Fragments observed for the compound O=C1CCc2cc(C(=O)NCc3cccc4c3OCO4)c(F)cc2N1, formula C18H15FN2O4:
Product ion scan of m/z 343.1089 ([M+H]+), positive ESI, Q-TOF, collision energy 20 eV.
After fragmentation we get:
**Strong** 135.0447	192.0462 [C10H7FNO2+]
**Medium** 221.0731 [C11H10FN2O2+]	343.1095 [C18H16FN2O4+]
Ion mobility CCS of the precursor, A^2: 180.4
